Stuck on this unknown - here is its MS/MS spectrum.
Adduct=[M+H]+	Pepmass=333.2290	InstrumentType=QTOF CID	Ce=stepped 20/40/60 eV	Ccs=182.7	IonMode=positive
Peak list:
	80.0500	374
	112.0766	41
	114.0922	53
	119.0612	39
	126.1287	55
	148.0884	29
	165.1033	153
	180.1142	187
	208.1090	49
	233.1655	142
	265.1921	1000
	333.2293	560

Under [M+H]+, neutral M equals 333.2290 - 1.0073 = 332.2217 Da.
Formula: C18H28N4O2, +1.5 ppm, RDBE 7 (one of 15 candidates at 10 ppm).
Interpreting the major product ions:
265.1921 C15H25N2O2+, loss of C3H4N2
233.1655 C14H21N2O+, loss of C4H8N2O
180.1142 C9H14N3O+, loss of C9H15NO
165.1033 C9H13N2O+, loss of C9H16N2O
80.0500 C5H6N+, loss of C13H23N3O2
Pieces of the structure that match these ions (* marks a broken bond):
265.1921 *C1CC(OC)CN1CC(=O)N(C1CCCC1)C1CC1
233.1655 *C1CC(*)N(CC(=O)N(C2CCCC2)C2CC2)C1
180.1142 *CN1CC(OC)CC1c1ncc[nH]1
80.0500 *N(*)C1CCCC1
Answer: C18H28N4O2, COC1CC(c2ncc[nH]2)N(CC(=O)N(C2CCCC2)C2CC2)C1
